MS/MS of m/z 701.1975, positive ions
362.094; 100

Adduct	[2M+Na]+
Formula	C18H17N3O2S
Instrument	Bruker timsTOF Pro 2
Collision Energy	20 eV
Ccs	245.8
